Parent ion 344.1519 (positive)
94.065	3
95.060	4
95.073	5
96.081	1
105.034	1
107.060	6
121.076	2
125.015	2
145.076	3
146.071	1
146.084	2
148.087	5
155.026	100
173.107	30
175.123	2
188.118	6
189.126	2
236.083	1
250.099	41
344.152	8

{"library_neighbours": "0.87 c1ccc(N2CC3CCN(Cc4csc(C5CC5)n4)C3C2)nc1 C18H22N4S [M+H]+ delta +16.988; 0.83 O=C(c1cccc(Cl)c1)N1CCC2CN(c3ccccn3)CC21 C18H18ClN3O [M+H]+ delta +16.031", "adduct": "[M+H]+", "neutral_mass": "343.1451", "candidate_formulas": "C11H26ClN5O3S (+0.4 ppm), C17H18FN5O2 (+0.5 ppm), C19H22ClN3O (-1.5 ppm), C11H24Cl2FN7 (-2.3 ppm), C13H27Cl2N3O3 (+4.9 ppm); 24 CHNOPSFCl formulas within 5 ppm", "formula": "C19H22ClN3O", "fragments": "250.099 C14H17ClNO+; 188.118 C11H14N3+; 173.107 C11H13N2+; 155.026 C8H8ClO+; 107.060 C6H7N2+; 95.073 C6H9N+; 95.060 C5H7N2+; 94.065 C6H8N+", "smiles": "COc1cccc(CN2CCC3CN(c4ccccn4)CC32)c1Cl", "instrument": "Orbitrap ID-X", "collision_energy": "45% (normalized)"}
